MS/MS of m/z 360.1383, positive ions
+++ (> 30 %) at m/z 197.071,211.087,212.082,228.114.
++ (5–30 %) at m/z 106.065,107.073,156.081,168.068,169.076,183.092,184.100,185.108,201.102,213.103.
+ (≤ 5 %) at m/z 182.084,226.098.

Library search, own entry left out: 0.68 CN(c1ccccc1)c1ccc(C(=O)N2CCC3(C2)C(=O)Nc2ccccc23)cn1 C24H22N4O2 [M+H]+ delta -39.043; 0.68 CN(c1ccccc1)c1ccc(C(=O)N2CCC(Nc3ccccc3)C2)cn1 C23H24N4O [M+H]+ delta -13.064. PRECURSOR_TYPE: [M+H]+. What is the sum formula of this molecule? C18H21N3O3S. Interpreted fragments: 228.114 C13H14N3O+; 212.082 C12H10N3O+; 211.087 C13H11N2O+. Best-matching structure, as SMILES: CN(c1ccccc1)c1ccc(C(=O)NC2CCS(=O)(=O)CC2)cn1. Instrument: Orbitrap ID-X. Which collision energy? 60% (normalized).
